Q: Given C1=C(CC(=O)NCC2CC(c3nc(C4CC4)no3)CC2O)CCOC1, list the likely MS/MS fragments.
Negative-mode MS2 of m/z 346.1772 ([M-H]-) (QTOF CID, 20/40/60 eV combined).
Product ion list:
110.059, 0.089
120.047, 0.026 = C7H6NO-
121.041, 0.056 = C6H5N2O-
135.057, 0.029 = C7H7N2O-
174.056, 0.046 = C10H8NO2-
187.089, 0.057 = C11H11N2O-
205.096, 0.145
222.125, 0.147 = C11H16N3O2-
222.156, 0.042
316.168, 1.000 = C17H22N3O3-
346.176, 0.893 = C18H24N3O4-
CCS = 193.9
